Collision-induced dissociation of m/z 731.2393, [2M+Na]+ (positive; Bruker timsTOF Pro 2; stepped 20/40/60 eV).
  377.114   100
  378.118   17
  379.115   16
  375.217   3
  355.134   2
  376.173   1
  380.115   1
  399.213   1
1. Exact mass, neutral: 354.1247
2. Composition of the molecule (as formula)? C19H19ClN4O
